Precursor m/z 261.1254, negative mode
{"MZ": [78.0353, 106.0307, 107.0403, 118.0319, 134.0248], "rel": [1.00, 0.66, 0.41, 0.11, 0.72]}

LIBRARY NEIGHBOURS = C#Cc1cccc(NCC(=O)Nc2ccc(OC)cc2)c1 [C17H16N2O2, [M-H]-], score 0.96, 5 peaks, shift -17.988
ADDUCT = [M-H]-
FORMULA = C14H18N2O3
FRAGMENTS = 118.0319 C7H4NO-; 107.0403 C6H5NO-; 106.0307 C6H4NO-; 78.0353 C5H4N-
RDBE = 7
SMILES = CC1(C)CC1C(=O)Nc1ccc(OCC(N)=O)cc1
NAME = (1S)-N-[4-(carbamoylmethoxy)phenyl]-2,2-dimethylcyclopropane-1-carboxamide
INSTRUMENT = Bruker timsTOF Pro 2
COLLISION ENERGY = 60 eV
CCS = 170.6
